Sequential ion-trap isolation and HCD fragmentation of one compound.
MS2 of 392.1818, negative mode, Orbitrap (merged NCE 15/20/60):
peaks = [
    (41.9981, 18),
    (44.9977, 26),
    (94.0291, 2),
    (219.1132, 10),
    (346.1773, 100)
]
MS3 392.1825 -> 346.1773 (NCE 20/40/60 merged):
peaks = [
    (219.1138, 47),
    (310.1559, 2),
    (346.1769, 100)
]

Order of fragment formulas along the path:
C19H26N3O6- -(CH2O2)-> C18H24N3O4-
{"adduct": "[M+HCOO]-", "formula": "C18H25N3O4", "smiles": "NC(=O)C1(O)CCN(C(=O)c2ccnc(OC3CCCCC3)c2)CC1"}
